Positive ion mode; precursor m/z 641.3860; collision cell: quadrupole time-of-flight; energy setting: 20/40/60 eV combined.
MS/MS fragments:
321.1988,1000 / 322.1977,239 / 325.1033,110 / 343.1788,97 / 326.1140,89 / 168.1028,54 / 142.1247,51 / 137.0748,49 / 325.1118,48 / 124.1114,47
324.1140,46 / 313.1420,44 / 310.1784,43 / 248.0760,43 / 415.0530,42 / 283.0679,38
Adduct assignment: [2M+H]+. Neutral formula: C18H25FN2O2. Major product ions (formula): 137.0748 C9H10F+, 124.1114 C8H14N+. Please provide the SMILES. Cc1ccc(F)c(CCNC(=O)N2CCC(O)CC23CCC3)c1.
